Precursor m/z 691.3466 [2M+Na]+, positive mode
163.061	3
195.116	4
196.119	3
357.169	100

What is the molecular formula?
C20H22N4O
What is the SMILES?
CCn1cc(C(=O)NC(c2ccccc2C)c2ccccc2C)nn1
Which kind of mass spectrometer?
Bruker timsTOF Pro 2
CE:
stepped 20/40/60 eV
Collision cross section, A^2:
276.0
